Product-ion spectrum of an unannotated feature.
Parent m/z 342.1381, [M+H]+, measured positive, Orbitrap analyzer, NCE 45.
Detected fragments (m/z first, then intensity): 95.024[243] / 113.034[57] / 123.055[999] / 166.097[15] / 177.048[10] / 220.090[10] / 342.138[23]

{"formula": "C17H19N5OS", "smiles": "CCn1nccc1C(=O)N1CCN(c2nc3ccccc3s2)CC1"}
